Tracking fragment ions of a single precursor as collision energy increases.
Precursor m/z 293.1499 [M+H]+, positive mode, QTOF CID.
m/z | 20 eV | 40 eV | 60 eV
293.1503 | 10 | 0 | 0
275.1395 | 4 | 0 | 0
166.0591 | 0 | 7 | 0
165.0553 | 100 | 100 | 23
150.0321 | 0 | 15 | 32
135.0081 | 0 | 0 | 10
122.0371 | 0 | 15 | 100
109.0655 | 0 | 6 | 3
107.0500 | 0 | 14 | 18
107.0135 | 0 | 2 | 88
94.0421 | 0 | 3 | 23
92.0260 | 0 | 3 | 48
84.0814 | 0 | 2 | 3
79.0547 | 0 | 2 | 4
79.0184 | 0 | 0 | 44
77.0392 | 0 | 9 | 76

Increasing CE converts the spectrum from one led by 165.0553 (C9H9O3+) to one led by 122.0371 (C7H6O2+).
Fragments	165.0553 C9H9O3+, 122.0371 C7H6O2+, 107.0500 C7H7O+, 107.0135 C6H3O2+, 94.0421 C6H6O+, 92.0260 C6H4O+, 79.0184 C5H3O+, 77.0392 C6H5+
Formula	C15H20N2O4
Smiles	c1(OC)ccc(OC)c(C(=O)NC2CCCCNC2=O)c1
